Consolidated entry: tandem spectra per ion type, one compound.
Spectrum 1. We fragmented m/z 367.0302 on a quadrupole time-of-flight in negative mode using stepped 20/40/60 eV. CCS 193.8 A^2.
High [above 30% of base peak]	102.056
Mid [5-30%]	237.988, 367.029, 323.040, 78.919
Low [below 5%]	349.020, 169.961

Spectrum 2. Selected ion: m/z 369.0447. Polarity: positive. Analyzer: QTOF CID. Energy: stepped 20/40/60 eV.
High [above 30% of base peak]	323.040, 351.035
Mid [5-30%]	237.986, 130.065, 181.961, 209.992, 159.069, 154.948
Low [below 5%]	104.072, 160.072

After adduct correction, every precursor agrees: 368.0375 from 367.0302 as [M-H]-; 368.0374 from 369.0447 as [M+H]+.
Q: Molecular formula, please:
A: C15H17BrN2O4
Q: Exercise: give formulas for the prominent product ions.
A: from the [M-H]- precursor, 349.020 C15H14BrN2O3-; 323.040 C14H16BrN2O2-; 237.988 C10H9BrNO-; 102.056 C4H8NO2-; 78.919 Br-
Q: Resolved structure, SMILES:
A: CC(C(=O)O)N(C)C(=O)C1CCN(c2cccc(Br)c2)C1=O
